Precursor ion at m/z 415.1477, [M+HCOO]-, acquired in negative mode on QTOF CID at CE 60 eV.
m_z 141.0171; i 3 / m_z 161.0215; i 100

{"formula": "C18H21F3N2O3", "smiles": "O=C(COc1ccccc1C(F)(F)F)NC1CCN(C(=O)C2CC2)CC1"}
